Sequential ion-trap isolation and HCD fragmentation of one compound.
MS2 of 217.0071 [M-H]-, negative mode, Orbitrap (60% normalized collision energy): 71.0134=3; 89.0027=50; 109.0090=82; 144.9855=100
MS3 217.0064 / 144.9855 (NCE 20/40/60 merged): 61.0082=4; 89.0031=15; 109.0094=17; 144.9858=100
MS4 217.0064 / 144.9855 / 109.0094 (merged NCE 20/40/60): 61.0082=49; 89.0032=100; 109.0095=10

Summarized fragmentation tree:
C9H7ClFO3-, minus FH5O3 gives C9H2Cl-, minus ClH gives C9H-
Question: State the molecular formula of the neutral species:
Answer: C9H8ClFO3
Question: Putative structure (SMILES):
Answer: CC(Oc1ccc(F)cc1Cl)C(=O)O
Question: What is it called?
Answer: 2-(2-chloro-4-fluorophenoxy)propanoic acid
